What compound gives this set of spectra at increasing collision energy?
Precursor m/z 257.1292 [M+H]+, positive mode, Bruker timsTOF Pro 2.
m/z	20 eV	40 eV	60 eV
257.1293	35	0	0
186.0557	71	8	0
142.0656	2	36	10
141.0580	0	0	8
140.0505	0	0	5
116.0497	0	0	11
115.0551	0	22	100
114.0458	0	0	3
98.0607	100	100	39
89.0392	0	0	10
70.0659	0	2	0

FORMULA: C15H16N2O2
SMILES: Cc1ccc2cccc(OC(=O)N3CCCC3)c2n1
